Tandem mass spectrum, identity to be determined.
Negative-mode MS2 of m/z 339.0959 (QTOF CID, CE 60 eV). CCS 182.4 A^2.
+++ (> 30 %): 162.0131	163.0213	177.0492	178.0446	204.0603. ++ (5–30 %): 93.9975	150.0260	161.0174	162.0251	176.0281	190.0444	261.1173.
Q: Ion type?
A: [M-H]-
Q: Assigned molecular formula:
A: C14H20N4O2S2
Q: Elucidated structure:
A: CCc1cc2c(NC3CCN(S(C)(=O)=O)CC3)ncnc2s1
